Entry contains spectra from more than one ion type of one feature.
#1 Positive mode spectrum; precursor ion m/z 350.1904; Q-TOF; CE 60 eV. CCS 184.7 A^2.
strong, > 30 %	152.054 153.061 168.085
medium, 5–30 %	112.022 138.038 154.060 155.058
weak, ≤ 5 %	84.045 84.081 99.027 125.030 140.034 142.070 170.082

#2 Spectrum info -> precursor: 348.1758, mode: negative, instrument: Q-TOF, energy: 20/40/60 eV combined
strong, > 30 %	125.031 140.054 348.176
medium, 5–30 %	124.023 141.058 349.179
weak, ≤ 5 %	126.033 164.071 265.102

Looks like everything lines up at 349.1831 from 350.1904 as [M+H]+, 349.1831 from 348.1758 as [M-H]- neutral.
Formula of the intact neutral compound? C18H27N3O2S. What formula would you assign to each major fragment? from the [M-H]- precursor, 140.054 C7H10NS-, 125.031 C6H7NS-, 124.023 C6H6NS-. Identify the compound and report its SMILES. CC(NC(=O)C1CC(=O)N(CC2CC2)C1)c1nc(C(C)(C)C)cs1.
